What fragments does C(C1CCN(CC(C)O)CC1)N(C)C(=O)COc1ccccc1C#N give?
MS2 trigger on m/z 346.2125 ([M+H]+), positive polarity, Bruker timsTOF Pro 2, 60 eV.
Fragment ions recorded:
70.0654 14 C4H8N+
79.0543 8 C6H7+
81.0698 8 C6H9+
82.0654 13 C5H8N+
94.0650 10 C6H8N+
96.0810 16 C6H10N+
98.0967 100 C6H12N+
102.0342 9 C7H4N+
104.0498 10 C7H6N+
108.0810 20 C7H10N+
110.0967 45 C7H12N+
112.1121 9 C7H14N+
122.0965 15 C8H12N+
124.1127 29 C8H14N+
132.0449 21 C8H6NO+
136.1127 18 C9H14N+
138.1282 24 C9H16N+
140.1073 7 C8H14NO+
154.1232 12 C9H16NO+
156.1389 48 C9H18NO+
CCS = 180.3
